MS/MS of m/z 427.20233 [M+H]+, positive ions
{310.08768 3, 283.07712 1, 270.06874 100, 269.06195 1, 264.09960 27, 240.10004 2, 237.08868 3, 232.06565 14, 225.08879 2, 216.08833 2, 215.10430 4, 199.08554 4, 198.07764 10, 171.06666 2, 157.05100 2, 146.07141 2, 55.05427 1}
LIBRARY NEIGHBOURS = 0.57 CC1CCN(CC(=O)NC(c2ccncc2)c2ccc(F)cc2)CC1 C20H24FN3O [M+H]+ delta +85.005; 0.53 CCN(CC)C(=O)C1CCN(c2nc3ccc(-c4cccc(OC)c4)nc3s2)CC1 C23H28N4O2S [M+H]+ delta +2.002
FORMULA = C20H26N8OS
FRAGMENTS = 310.08768 C14H12N7S+; 232.06565 C10H10N5S+; 215.10430 C10H11N6+; 198.07764 C10H8N5+
CLASS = Organoheterocyclic compounds / Imidazopyrazines
GROUPS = alcohol; tertiary amine; imidazole; pyrazole
SMILES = CCN(Cc1cc(Nc2nc(C)cn3c(-c4cn[nH]c4)cnc23)sn1)C(C)(C)CO
INSTRUMENT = Orbitrap ID-X
COLLISION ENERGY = NCE 60
